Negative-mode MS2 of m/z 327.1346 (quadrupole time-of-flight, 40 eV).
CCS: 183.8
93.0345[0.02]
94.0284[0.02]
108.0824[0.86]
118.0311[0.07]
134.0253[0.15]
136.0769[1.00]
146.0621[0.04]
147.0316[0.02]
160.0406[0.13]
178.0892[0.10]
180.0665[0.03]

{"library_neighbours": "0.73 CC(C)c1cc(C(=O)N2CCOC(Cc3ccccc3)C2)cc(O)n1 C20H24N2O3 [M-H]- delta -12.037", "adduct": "[M-H]-", "formula": "C18H20N2O4", "rdbe": "10", "name": "N-[2-(oxetan-3-yloxy)phenyl]-2-oxo-1-(propan-2-yl)-1,2-dihydropyridine-4-carboxamide", "smiles": "CC(C)n1ccc(C(=O)Nc2ccccc2OC2COC2)cc1=O"}
